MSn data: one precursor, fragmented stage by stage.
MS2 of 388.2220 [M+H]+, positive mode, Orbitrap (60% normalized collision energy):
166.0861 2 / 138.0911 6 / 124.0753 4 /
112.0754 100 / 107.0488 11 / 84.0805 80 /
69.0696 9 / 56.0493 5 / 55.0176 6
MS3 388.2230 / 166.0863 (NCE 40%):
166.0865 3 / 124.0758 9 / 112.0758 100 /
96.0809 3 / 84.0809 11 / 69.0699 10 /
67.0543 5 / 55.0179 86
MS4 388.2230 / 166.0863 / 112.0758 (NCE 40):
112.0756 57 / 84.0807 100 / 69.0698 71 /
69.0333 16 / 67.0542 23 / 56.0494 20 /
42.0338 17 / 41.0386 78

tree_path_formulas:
C21H30N3O4+, minus C12H18N2O2 gives C9H12NO2+, minus C3H2O gives C6H10NO+
Give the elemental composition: C21H29N3O4
In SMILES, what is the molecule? CC1(C)C(=O)NCCN1C(=O)C1CCCN(C(=O)CCOc2ccccc2)C1
